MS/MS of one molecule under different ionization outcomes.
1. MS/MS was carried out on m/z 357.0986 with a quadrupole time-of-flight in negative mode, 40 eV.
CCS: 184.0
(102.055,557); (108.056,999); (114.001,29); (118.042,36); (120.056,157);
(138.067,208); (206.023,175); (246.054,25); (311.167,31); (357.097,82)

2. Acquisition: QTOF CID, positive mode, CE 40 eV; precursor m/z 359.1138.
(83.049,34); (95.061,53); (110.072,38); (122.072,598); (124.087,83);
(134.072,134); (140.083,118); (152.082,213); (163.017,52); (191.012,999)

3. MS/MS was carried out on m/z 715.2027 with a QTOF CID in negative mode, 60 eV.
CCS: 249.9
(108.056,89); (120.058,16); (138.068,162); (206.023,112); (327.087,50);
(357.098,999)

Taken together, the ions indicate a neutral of 358.1059 from 357.0986 as [M-H]-, 358.1065 from 359.1138 as [M+H]+, 358.1050 from 715.2027 as [2M-H]-.
{"formula": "C15H14F4N4O2", "fragments": "from the [M+H]+ precursor, 163.017 C7H3F4+, 152.082 C7H10N3O+, 124.087 C6H10N3+, 110.072 C5H8N3+, 83.049 C5H7O+", "smiles": "O=C(NCC1CCOC1c1ncn[nH]1)c1ccc(F)c(C(F)(F)F)c1", "name": "4-fluoro-N-{[(2S,3S)-2-(1H-1,2,4-triazol-5-yl)oxolan-3-yl]methyl}-3-(trifluoromethyl)benzamide"}
